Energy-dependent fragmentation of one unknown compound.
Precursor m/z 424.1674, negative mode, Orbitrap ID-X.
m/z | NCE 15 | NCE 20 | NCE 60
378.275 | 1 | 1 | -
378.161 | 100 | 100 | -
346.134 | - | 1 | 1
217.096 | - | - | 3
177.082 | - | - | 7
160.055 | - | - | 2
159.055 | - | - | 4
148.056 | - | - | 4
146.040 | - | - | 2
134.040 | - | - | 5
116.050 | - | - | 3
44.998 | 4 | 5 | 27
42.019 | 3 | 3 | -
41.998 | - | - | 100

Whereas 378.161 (C22H21FN3O2-) is the most intense fragment under gentle conditions, 41.998 (CNO-) prevails under harsh ones.
Adduct: [M+HCOO]-
Fragments: 378.161 C22H21FN3O2-, 41.998 CNO-
Formula: C22H22FN3O2
Smiles: COCCn1cc(C(=O)NCCc2c[nH]c3ccc(F)cc23)c2ccccc21
